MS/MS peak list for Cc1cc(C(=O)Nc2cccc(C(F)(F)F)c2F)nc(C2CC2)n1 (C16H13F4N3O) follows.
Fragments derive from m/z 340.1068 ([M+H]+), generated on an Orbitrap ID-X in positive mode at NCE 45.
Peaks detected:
66.034 4
68.049 13
92.049 8 C6H6N+
133.076 100 C8H9N2+
322.096 4 C16H12F4N3+
340.107 8 C16H14F4N3O+
